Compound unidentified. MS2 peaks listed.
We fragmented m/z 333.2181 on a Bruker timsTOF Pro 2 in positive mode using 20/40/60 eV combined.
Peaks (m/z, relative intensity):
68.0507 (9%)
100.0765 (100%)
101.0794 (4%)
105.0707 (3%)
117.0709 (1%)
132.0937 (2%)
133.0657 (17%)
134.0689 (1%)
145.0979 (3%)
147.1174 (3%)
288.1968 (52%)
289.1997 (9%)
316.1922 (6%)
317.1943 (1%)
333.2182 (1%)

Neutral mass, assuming [M+H]+: 333.2181 - 1.0073 = 332.2108 Da.
The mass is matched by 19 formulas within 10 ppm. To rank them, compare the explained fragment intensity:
C19H28N2O3 +2.5 ppm, 89%
C13H29N6O2P +5.6 ppm, 79%
C12H25FN8O2 +7.1 ppm, 79%
C12H28N8OS +0.4 ppm, 78%
C19H28N2O3 was retained as the molecular formula: +2.5 ppm, RDBE 7, best fragment agreement.
Fragment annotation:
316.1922 C19H26NO3+, loss of ammonia (H3N)
288.1968 C18H26NO2+, loss of formamide (or NH3 + CO) (CH3NO)
133.0657 C9H9O+, loss of C10H20N2O2
100.0765 C5H10NO+, loss of C14H19NO2
68.0507 C4H6N+, loss of C15H23NO3
Annotation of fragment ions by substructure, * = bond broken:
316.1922 *C(=O)C1CC(OC)CN1C(=O)CCc1ccc(C(C)(C)C)cc1
288.1968 *C1CC(OC)CN1C(=O)CCc1ccc(C(C)(C)C)cc1
133.0657 *C(=O)CCc1ccc(*)cc1
100.0765 *C1CC(OC)CN1*
Hence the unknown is COC1CC(C(N)=O)N(C(=O)CCc2ccc(C(C)(C)C)cc2)C1, corresponding to C19H28N2O3.
